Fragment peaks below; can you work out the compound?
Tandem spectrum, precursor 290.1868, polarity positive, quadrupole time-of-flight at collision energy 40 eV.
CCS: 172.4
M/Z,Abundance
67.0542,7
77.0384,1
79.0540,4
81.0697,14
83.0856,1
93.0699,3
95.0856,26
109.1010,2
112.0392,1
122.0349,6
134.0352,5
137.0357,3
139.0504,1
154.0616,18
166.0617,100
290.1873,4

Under [M+H]+, neutral M equals 290.1868 - 1.0073 = 289.1795 Da.
Elemental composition C16H23N3O2 (+1.7 ppm, RDBE 7), picked from 9 formulas within 10 ppm.
Diagnostic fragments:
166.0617 C7H8N3O2+, loss of C9H16
154.0616 C6H8N3O2+, loss of C10H16
95.0856 C7H11+, loss of C9H13N3O2
81.0697 C6H9+, loss of C10H15N3O2
67.0542 C5H7+, loss of C11H17N3O2
Record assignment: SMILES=COC(=O)c1cnc(N2CCCC2C2CCCCC2)nc1; formula=C16H23N3O2
